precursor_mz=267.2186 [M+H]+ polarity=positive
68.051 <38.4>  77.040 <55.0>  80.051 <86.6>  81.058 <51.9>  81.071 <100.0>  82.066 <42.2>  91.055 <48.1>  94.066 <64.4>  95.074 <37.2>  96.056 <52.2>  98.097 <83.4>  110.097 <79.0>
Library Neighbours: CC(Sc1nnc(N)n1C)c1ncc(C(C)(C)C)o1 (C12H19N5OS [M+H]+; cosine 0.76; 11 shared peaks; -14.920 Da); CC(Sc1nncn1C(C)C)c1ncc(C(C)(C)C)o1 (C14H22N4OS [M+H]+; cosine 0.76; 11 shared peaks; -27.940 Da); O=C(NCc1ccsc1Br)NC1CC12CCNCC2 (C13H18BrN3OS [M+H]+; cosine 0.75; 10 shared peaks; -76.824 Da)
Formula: C14H26N4O
Name: rac-(1R,2R)-2-methoxy-N-[1-(1-propyl-1H-1,2,3-triazol-4-yl)ethyl]cyclohexan-1-amine
Smiles: CCCn1cc(C(C)NC2CCCCC2OC)nn1
Instrument: Bruker timsTOF Pro 2
Collision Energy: 40 eV
Ccs: 167.9
